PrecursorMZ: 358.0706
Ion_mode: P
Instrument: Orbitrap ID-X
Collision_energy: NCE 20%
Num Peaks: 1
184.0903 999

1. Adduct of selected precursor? [M+H]+
2. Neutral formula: C13H20BrN5S
3. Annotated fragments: 184.0903 C8H14N3S+
4. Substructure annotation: pyrazole, aryl bromide
5. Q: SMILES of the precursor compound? N(CCCC)c1nnc(CCn2nc(C)c(Br)c2C)s1
6. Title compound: 5-[2-(4-bromo-3,5-dimethyl-1H-pyrazol-1-yl)ethyl]-N-butyl-1,3,4-thiadiazol-2-amine
